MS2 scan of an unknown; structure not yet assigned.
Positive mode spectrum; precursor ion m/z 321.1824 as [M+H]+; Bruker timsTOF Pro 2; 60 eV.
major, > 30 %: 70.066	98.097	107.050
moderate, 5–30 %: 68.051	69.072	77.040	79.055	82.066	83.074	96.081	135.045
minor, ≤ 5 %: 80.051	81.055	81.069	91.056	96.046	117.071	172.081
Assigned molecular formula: C17H24N2O4
Q: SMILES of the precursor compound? C(NC(=O)N1CCCC(C)(O)C1)c1ccc(C(=O)OCC)cc1
